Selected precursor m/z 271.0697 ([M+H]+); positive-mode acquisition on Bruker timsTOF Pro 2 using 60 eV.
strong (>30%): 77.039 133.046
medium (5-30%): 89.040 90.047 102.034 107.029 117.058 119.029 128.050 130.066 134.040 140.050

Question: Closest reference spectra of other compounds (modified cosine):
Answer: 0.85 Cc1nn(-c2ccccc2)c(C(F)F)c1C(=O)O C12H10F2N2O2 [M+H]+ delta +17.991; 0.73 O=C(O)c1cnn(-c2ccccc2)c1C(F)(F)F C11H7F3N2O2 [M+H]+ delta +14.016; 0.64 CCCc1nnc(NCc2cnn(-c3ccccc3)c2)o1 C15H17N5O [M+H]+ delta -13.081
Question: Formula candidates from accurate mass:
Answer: C12H9F3N2O2 (+3.0 ppm), C7H16ClN4O3P (-9.0 ppm), C7H12F2N4O3S (+9.6 ppm); 32 CHNOPSFCl formulas within 10 ppm
Question: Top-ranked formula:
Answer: C12H9F3N2O2
Question: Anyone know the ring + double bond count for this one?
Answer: 8
Question: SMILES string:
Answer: Cc1nn(-c2ccccc2)c(C(F)(F)F)c1C(=O)O
